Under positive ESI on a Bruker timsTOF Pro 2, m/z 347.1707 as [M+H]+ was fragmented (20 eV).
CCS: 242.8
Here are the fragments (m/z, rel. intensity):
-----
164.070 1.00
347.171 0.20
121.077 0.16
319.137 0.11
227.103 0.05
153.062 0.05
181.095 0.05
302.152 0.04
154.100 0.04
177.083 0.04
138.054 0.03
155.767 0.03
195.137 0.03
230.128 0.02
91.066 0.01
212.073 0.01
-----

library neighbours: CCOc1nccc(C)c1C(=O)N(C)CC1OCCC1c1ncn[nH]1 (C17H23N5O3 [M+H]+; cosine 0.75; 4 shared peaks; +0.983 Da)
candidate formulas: C13H26F3N2O3P (+0.3 ppm), C17H22N4O4 (-2.0 ppm), C10H19FN10O3 (+2.5 ppm); 56 CHNOPSFCl formulas within 10 ppm
formula: C17H22N4O4
fragments: 302.152 C16H20N3O3+, 164.070 C9H10NO2+, 154.100 C7H12N3O+, 138.054 C7H8NO2+, 121.077 C7H9N2+
neutral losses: CH3NO (formamide (or NH3 + CO)) to 302.152
groups: amide; imide; urea; pyridine
smiles: CCOc1nc(C)ccc1C(=O)NCC1CCCC12NC(=O)NC2=O
